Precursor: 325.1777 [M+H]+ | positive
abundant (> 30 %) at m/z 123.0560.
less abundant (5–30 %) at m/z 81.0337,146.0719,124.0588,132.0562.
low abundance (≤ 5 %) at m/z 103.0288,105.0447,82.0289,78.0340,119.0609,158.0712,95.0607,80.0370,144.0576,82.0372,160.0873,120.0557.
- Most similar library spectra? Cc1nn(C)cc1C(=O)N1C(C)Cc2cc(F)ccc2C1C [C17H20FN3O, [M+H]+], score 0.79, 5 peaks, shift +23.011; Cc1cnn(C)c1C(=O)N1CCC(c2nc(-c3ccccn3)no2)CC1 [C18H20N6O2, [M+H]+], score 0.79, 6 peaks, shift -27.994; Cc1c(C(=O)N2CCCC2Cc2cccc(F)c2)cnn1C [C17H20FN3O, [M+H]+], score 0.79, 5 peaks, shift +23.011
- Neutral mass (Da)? 324.1699
- What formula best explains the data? C17H20N6O
- Functional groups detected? amide; nitrile; pyridine; pyrazole
- In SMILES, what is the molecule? Cc1cc(C(=O)N2CCCN(c3ncccc3C#N)CC2)n(C)n1
- Instrument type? Bruker timsTOF Pro 2
- Energy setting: 60 eV
- Collision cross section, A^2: 173.9
